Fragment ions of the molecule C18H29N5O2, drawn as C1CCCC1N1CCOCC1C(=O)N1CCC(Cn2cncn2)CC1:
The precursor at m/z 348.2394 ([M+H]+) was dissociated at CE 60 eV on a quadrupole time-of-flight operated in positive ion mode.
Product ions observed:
# peak_mz|rel. int.|ion
69.071|0.05|C5H9+
86.061|1.00|C4H8NO+
98.097|0.04|C6H12N+
154.123|0.36|C9H16NO+
CCS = 181.2
